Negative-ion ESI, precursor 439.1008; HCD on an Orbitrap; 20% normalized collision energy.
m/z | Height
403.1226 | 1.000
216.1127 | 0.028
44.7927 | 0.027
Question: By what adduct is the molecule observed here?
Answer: [M+Cl]-
Question: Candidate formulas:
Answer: C19H21FN4O3S (-1.1 ppm), C11H23ClF2N8O2S (-1.8 ppm), C21H22ClFN2O3 (+2.7 ppm), C11H20ClF3N8O3 (+3.7 ppm), C14H16F4N8O2 (-4.5 ppm); 84 CHNOPSFCl formulas within 5 ppm
Question: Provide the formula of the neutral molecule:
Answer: C19H21FN4O3S
Question: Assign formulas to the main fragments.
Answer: 403.1226 C19H20FN4O3S-
Question: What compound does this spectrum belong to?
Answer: 5-(5-CYCLOBUTYL-1,3,4-OXADIAZOL-2-YL)-N-[(2-FLUOROPHENYL)METHYL]-2,4-DIMETHYL-1H-PYRROLE-3-SULFONAMIDE
Question: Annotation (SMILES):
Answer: Cc1[nH]c(-c2nnc(C3CCC3)o2)c(C)c1S(=O)(=O)NCc1ccccc1F
